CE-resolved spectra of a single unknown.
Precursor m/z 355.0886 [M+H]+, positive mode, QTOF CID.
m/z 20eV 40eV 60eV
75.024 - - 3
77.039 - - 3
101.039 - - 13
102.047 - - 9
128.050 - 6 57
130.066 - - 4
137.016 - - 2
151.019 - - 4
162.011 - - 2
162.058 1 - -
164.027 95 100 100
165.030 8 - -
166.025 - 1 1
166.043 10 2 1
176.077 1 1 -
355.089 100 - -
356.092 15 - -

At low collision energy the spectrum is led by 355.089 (C16H20ClN2O3S+); at high energy, 164.027 (C9H7ClN+) takes over.
{"fragments": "164.027 C9H7ClN+, 128.050 C9H6N+, 101.039 C8H5+", "formula": "C16H19ClN2O3S", "smiles": "CS(=O)(=O)CC1CCN(C(=O)Cn2ccc3ccc(Cl)cc32)C1"}
